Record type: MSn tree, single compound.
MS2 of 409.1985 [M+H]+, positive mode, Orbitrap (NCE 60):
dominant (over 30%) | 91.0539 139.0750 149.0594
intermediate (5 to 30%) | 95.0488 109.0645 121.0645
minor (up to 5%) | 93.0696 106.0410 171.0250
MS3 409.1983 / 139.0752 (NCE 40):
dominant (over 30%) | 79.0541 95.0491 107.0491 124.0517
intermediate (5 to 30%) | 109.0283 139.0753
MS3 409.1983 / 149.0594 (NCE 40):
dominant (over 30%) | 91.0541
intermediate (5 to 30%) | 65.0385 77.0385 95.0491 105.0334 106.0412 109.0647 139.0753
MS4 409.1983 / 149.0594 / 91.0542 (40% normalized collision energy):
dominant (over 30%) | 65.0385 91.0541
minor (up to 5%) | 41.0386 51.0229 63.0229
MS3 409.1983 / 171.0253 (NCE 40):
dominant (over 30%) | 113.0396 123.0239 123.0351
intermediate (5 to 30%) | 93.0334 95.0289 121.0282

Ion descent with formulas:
C21H25N6O3+, minus C12H16N6O gives C9H9O2+, minus C2H2O2 gives C7H7+
formula	C21H24N6O3
smiles	COc1cc(C(=O)N2CCN(C(=O)c3nc4nc(C)cc(C)n4n3)CC2)ccc1C
name	1-{5,7-dimethyl-[1,2,4]triazolo[1,5-a]pyrimidine-2-carbonyl}-4-(3-methoxy-4-methylbenzoyl)piperazine
